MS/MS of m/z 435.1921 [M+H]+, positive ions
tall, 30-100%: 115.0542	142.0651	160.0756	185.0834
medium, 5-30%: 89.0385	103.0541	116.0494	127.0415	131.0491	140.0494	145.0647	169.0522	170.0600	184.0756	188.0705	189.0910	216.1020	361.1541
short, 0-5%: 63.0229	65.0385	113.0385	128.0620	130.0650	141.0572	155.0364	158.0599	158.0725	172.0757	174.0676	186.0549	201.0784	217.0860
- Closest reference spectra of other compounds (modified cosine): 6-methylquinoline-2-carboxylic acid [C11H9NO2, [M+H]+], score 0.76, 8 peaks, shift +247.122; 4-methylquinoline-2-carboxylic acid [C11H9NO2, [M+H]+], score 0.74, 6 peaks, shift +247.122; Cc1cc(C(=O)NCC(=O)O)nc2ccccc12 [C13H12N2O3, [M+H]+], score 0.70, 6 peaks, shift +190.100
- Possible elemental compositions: C25H26N2O5 (+1.5 ppm), C18H29ClF2N6S (+4.0 ppm), C20H26F4N2O4 (+4.5 ppm), C14H34N4O7S2 (-4.8 ppm), C15H25ClF2N10O (-4.9 ppm); 89 CHNOPSFCl formulas within 5 ppm
- Molecular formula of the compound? C25H26N2O5
- What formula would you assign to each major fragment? 185.0834 C12H11NO+; 170.0600 C11H8NO+; 160.0756 C10H10NO+; 142.0651 C10H8N+; 115.0542 C9H7+
- Top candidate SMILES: COC(=O)CC1c2cc(OC)c(OC)cc2CCN1C(=O)c1cc(C)c2ccccc2n1
- Instrument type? Orbitrap ID-X, MSn scans merged into one pseudo-MS2
- CE: NCE 20/30/40/60 merged
